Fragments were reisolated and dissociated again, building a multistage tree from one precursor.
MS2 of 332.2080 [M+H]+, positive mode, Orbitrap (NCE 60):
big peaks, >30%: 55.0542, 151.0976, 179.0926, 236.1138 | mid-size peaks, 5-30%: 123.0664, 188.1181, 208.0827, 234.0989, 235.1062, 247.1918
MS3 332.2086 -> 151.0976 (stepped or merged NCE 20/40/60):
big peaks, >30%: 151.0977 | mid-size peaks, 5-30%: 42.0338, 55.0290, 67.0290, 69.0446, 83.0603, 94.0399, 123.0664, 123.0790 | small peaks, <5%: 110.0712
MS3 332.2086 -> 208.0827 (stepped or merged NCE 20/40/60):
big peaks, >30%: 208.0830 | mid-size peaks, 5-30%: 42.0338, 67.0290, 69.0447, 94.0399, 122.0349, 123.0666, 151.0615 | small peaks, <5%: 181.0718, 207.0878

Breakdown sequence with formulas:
C17H26N5O2+ -(C10H15NO2)-> C7H11N4+
C17H26N5O2+ -(C9H16)-> C8H10N5O2+
Best-fit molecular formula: C17H25N5O2
Can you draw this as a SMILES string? CC1CCC(N2CCCn3c2nc2c3c(=O)n(C)c(=O)n2C)CC1
